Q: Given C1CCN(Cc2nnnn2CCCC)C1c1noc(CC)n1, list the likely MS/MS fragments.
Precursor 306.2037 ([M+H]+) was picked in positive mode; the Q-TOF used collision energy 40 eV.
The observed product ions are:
70.0660[175] / 82.0662[45] / 95.0608[23] / 124.0884[160] / 180.1139[999]
